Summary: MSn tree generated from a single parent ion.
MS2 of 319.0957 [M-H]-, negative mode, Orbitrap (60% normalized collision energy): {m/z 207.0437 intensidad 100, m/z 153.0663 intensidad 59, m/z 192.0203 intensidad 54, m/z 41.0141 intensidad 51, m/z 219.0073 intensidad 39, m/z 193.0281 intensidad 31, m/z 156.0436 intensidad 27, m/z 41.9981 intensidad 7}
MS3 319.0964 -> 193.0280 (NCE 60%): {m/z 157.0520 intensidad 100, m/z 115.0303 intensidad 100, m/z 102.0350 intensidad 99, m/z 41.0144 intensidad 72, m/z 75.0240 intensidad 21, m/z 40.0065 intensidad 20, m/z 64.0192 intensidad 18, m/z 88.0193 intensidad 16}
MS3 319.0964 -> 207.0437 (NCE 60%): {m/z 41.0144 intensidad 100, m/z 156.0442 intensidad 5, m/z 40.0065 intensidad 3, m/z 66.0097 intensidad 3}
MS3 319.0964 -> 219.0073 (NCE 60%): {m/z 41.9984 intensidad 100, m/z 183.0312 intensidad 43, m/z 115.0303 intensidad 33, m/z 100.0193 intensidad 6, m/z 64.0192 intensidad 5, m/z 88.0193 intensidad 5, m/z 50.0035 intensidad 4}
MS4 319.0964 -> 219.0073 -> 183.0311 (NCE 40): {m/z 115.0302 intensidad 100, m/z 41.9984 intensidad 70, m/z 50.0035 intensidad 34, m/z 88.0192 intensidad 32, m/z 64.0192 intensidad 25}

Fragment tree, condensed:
C15H16ClN4O2- -(C7H10O2)-> C8H6ClN4-
C15H16ClN4O2- -(C6H8O2)-> C9H8ClN4-
C15H16ClN4O2- -(C6H12O)-> C9H4ClN4O- -(ClH)-> C9H3N4O-
Proposed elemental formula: C15H17ClN4O2
Library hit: N-[3-(2-chlorophenyl)-1-methyl-1H-1,2,4-triazol-5-yl]oxane-4-carboxamide
Output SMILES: Cn1nc(-c2ccccc2Cl)nc1NC(=O)C1CCOCC1
